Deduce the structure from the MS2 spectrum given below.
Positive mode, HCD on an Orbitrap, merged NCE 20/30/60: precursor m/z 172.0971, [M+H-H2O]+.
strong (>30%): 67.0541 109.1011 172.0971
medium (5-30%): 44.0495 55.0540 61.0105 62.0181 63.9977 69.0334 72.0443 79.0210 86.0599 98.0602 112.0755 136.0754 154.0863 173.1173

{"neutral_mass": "189.1001", "precursor_ion": "C8H14NO3+", "fragments": "154.0863 C8H12NO2+, 136.0754 C8H10NO+, 112.0755 C6H10NO+, 86.0599 C4H8NO+, 67.0541 C5H7+", "neutral_losses": "H2O (water) to 154.0863, H4O2 (two waters) to 136.0754", "formula": "C8H15NO4", "rdbe": "2", "class": "Organoheterocyclic compounds > Indolizidines", "np_class": "Alkaloids; Lysine alkaloids", "groups": "alcohol; tertiary amine; piperidine; pyrrolidine", "smiles": "OC1CN2CCC(O)C2C(O)C1O", "name": "castanospermine"}
